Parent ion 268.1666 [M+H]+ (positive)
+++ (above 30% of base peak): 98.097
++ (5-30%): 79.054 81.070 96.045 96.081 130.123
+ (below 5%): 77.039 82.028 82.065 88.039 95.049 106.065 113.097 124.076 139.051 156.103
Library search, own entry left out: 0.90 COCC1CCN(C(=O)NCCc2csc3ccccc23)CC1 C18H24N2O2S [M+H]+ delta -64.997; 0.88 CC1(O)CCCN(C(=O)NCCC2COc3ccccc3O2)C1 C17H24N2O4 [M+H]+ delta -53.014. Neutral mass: 267.1583. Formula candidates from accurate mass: C12H26ClNO3 (-3.0 ppm), C13H21N3O3 (+3.9 ppm), C11H23F2N3S (+4.7 ppm); 11 CHNOPSFCl formulas within 10 ppm. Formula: C13H21N3O3. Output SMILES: COCC1CCN(C(=O)NCc2cc(C)no2)CC1. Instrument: Bruker timsTOF Pro 2. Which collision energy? 40 eV. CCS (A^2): 165.6.
